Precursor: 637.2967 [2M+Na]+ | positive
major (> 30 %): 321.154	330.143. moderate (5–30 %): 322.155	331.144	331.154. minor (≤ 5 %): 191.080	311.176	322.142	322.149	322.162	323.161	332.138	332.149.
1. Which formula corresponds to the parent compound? C15H21N3O4
2. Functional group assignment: carboxylic acid; carbamate; piperidine; pyrazole
3. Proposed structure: Cn1nc(C2CCCN(C(=O)OCC3CC3)C2)cc1C(=O)O
4. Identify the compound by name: 3-{1-[(cyclopropylmethoxy)carbonyl]piperidin-3-yl}-1-methyl-1H-pyrazole-5-carboxylic acid
5. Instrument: Bruker timsTOF Pro 2
6. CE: 20 eV
7. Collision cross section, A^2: 249.3
